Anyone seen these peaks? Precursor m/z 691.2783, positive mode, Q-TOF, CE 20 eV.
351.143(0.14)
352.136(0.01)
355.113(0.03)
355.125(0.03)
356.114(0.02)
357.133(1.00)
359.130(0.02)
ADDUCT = [2M+Na]+
FORMULA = C16H19FN4O3
PRECURSOR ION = C32H38F2N8NaO6+
FRAGMENTS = 357.133 C16H19FN4NaO3+
